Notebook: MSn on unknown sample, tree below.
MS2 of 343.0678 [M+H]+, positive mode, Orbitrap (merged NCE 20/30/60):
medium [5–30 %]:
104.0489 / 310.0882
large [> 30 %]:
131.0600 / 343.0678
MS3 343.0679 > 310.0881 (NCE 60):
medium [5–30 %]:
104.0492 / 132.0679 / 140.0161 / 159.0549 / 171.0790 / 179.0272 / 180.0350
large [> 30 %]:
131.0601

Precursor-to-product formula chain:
C16H15N4OS2+ -(HS)-> C16H14N4OS+
FORMULA: C16H14N4OS2
SMILES: Cc1cc2c(=O)n(C)c(SCc3nc4ccccc4[nH]3)nc2s1
